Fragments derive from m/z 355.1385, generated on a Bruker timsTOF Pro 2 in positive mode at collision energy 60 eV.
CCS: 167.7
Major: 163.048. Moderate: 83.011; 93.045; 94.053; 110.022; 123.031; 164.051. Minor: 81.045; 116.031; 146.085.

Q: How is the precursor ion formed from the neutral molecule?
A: [M+H]+
Q: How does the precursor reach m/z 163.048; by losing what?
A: C10H12N2O2
Q: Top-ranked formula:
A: C16H17F3N4O2
Q: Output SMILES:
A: Cc1c(NCc2ccn(CC(F)(F)F)n2)cccc1N1CCOC1=O
